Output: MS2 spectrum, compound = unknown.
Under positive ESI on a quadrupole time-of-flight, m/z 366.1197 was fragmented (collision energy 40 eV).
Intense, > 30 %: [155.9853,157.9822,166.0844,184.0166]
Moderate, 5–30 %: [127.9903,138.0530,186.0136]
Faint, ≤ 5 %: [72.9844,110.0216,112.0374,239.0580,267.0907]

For [M+H]+ the neutral molecule weighs 366.1197 - 1.0073 = 365.1124.
Formula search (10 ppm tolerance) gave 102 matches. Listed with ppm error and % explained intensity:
C15H19ClF3N3O2 +1.7 ppm, 100%
C10H19N7O6S +1.8 ppm, 100%
C14H19F3N3O3P +2.2 ppm, 100%
C13H18F3N5O2S -2.5 ppm, 100%
Fragment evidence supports C15H19ClF3N3O2 and C10H19N7O6S equally; accepted formula C15H19ClF3N3O2 at +1.7 ppm with RDBE 6.
Working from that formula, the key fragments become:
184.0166 C8H7ClNO2+, loss of C7H13F3N2
166.0844 C7H11F3N+, loss of C8H9ClN2O2
155.9853 C6H3ClNO2+, loss of C9H17F3N2
138.0530 C5H7F3N+, loss of C10H13ClN2O2
127.9903 C5H3ClNO+, loss of C10H17F3N2O
Structural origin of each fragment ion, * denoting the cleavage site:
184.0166 *C(=O)c1cnc(OCC)c(Cl)c1
166.0844 *C1CCCN(CC(F)(F)F)C1
155.9853 *Oc1ncc(C(*)=O)cc1Cl
127.9903 *Oc1ncc(*)cc1Cl
Pretty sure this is CCOc1ncc(C(=O)NC2CCCN(CC(F)(F)F)C2)cc1Cl - formula checks out as C15H19ClF3N3O2.
